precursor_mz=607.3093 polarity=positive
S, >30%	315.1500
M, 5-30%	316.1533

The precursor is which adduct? [2M+Na]+. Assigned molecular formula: C13H22F2N2O3. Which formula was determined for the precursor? C26H44F4N4NaO6+. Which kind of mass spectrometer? Bruker timsTOF Pro 2. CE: stepped 20/40/60 eV. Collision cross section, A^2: 236.9.
